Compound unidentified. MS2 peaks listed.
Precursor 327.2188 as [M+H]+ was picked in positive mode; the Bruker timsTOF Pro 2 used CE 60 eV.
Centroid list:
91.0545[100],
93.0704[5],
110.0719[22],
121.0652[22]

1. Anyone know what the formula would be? C19H26N4O
2. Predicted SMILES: COc1ccccc1C(NCc1nnc2n1CCC2)C1CCCC1
